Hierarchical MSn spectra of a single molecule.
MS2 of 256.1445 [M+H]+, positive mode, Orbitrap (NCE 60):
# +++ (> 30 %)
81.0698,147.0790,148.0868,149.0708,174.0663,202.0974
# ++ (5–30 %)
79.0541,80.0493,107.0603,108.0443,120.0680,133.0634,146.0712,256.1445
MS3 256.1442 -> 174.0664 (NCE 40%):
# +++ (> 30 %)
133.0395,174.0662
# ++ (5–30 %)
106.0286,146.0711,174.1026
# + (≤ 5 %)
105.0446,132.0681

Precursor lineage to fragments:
C15H18N3O+ -(C6H10)-> C9H8N3O+
Q: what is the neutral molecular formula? C15H17N3O. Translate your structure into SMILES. Cc1nc2ccc(NC(=O)C3CC4CC4C3)cc2[nH]1.
